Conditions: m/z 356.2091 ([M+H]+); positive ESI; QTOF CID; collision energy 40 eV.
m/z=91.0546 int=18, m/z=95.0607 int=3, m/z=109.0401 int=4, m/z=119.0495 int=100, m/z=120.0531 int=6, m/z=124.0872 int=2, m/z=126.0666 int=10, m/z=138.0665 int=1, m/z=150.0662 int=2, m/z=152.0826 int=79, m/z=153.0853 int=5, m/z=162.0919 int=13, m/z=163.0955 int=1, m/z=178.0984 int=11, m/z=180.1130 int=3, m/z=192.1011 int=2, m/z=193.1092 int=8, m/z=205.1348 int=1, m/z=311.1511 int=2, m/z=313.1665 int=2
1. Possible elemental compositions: C14H28F3N5S (+0.2 ppm), C19H25N5O2 (+2.8 ppm), C14H25F4N5O (+6.5 ppm); 33 CHNOPSFCl formulas within 10 ppm
2. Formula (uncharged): C19H25N5O2
3. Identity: 3-{[4-(4-methoxypyrimidin-2-yl)piperazin-1-yl]methyl}-N,N-dimethylbenzamide
4. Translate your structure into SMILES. COc1ccnc(N2CCN(Cc3cccc(C(=O)N(C)C)c3)CC2)n1
